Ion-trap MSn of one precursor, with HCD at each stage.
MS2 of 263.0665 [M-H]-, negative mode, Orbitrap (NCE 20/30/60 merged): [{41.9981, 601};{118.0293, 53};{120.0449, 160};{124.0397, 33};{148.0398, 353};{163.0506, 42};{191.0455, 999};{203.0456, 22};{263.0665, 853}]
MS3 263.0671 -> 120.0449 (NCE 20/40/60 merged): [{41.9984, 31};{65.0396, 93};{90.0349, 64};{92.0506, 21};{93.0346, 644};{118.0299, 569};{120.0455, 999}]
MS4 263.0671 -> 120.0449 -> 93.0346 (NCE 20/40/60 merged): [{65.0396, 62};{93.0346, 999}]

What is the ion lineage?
C12H11N2O5- -(C5H5NO4)-> C7H6NO- -(CHN)-> C6H5O-
1. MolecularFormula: C12H12N2O5
2. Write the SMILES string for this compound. O=C(O)CCNC(=O)c1ccc2c(c1)OCC(=O)N2
